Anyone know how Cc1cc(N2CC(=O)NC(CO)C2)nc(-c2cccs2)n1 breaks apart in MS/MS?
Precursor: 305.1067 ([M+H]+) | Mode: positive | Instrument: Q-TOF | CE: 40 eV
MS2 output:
large (above 30% of base peak): [192.060 [C9H10N3S+] / 204.060 [C10H10N3S+] / 305.107 [C14H17N4O2S+]]
medium (5-30%): [84.045 [C4H6NO+] / 175.033 [C9H7N2S+] / 176.041 [C9H8N2S+] / 206.055 / 218.075 [C11H12N3S+] / 230.076 [C12H12N3S+] / 248.086 [C12H14N3OS+]]
small (below 5%): [86.060 [C4H8NO+] / 110.006 / 194.055 / 273.081 [C13H13N4OS+] / 277.111 [C13H17N4OS+]]
